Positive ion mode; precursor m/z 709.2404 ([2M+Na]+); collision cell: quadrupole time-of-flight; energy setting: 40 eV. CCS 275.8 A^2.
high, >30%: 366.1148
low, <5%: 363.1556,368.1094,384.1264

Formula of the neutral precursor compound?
C16H22FNO4S
